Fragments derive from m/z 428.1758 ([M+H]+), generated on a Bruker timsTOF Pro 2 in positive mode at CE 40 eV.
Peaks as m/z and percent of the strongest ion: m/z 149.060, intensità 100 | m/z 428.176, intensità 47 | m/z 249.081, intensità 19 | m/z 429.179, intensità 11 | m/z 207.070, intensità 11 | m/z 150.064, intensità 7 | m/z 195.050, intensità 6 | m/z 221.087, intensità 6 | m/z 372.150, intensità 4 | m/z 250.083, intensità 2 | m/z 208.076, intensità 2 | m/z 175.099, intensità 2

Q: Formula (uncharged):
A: C21H25N5O3S
Q: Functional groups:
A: amide; thioether; benzene ring; pyrimidine
Q: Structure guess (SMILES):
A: CSc1nc2nc(C)c(CCC(=O)N(C)Cc3ccc4c(c3)OCCO4)c(C)n2n1
